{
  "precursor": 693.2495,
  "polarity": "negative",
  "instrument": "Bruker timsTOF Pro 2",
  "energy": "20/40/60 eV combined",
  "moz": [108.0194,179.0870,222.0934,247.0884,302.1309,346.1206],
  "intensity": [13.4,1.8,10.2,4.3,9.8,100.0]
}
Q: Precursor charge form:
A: [2M-H]-
Q: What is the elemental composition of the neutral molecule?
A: C17H18FN3O4
Q: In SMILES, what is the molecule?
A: O=C(O)Cn1ccc(NC(=O)C2(c3ccc(F)cc3)CCOCC2)n1
